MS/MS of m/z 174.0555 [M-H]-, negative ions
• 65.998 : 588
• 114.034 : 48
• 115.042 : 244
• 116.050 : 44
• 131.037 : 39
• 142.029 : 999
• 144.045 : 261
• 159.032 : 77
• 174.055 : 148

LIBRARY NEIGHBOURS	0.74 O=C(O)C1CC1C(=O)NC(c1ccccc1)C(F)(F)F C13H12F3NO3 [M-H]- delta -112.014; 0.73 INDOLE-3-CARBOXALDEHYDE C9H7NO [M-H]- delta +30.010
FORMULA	C10H9NO2
CLASS	Indolecarboxylic acids and derivatives
NP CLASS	Alkaloids / Tryptophan alkaloids / Simple indole alkaloids
NAME	Methyl indole-3-carboxylate
SMILES	c1cccc2c(C(=O)OC)c[nH]c12
REPORTED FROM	Aristolochia kaempferi, Aristolochia cucurbitifolia
INSTRUMENT	Orbitrap ID-X
COLLISION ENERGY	45% (normalized)
